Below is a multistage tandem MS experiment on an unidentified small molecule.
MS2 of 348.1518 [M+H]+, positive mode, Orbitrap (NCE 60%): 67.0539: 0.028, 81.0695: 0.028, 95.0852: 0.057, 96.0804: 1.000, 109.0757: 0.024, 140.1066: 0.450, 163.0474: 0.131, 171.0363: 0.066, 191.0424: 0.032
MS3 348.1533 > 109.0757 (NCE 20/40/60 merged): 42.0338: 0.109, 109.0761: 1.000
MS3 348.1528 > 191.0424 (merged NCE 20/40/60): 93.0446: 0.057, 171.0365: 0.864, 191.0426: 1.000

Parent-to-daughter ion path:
C15H21F3N3O3+ -(C8H15NO2)-> C7H6F3N2O+
Question: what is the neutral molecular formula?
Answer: C15H20F3N3O3
Question: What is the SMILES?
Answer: Cn1nc(C(F)(F)F)cc1CC(=O)N1CCCC(CCC(=O)O)C1
